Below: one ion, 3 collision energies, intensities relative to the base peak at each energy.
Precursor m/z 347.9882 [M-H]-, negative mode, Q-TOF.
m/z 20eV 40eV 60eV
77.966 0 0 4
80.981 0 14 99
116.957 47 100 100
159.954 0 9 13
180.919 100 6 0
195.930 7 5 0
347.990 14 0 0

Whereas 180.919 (C4H2ClO2S2-) is the most intense fragment under gentle conditions, 116.957 (C4H2ClS-) prevails under harsh ones.
1. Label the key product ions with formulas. 180.919 C4H2ClO2S2-, 159.954 C4H2NO2S2-, 116.957 C4H2ClS-, 80.981 C4HS-
2. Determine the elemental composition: C11H12ClN3O4S2
3. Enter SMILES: Cc1c(C(NS(=O)(=O)c2ccc(Cl)s2)C(=O)O)cnn1C
4. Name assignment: 2-(5-chlorothiophene-2-sulfonamido)-2-(1,5-dimethyl-1H-pyrazol-4-yl)acetic acid
